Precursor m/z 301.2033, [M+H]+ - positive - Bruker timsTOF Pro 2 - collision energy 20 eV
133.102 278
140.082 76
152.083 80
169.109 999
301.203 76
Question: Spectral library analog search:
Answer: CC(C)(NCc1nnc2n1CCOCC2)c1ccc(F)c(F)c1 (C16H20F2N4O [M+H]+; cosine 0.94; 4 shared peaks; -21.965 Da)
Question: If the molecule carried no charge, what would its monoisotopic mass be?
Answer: 300.1950
Question: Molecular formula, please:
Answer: C17H24N4O
Question: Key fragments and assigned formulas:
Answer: 169.109 C7H13N4O+; 152.083 C7H10N3O+; 140.082 C6H10N3O+; 133.102 C10H13+
Question: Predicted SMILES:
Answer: Cc1ccc(C(C)NCc2nnc3n2CCOCC3)cc1C
